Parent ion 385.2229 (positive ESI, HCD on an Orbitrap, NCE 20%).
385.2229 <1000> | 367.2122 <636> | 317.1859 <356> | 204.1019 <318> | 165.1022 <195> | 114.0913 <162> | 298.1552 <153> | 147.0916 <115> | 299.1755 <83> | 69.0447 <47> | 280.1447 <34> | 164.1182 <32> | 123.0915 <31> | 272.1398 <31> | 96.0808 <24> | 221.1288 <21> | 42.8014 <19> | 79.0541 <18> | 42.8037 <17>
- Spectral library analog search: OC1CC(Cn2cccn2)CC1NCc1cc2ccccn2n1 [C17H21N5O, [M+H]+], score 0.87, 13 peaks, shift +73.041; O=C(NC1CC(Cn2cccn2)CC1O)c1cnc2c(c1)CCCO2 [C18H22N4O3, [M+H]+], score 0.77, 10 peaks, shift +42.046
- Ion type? [M+H]+
- State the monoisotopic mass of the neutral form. 384.2161
- Give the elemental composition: C21H28N4O3
- Annotate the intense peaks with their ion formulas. 367.2122 C21H27N4O2+, 317.1859 C18H25N2O3+, 204.1019 C12H14NO2+
- Detected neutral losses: H2O (water) to 367.2122
- Top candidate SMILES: n1cccn1CC1CC(O)C(NCc2ccc(C(=O)N3CCOCC3)cc2)C1
